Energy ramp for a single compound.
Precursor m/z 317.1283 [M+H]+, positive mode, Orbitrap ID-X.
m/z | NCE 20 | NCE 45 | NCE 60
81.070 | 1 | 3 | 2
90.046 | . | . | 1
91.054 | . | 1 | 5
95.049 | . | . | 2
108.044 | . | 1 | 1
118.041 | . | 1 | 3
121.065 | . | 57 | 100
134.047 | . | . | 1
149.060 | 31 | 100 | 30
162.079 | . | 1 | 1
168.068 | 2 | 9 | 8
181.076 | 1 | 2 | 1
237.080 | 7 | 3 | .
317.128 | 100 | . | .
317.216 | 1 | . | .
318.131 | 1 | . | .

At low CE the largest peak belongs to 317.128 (C20H17N2O2+); by high CE, 121.065 (C8H9O+) is largest.
1. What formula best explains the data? C20H16N2O2
2. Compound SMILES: CC(=O)Oc1ccc(Cn2cnc3cc4ccccc4cc32)cc1
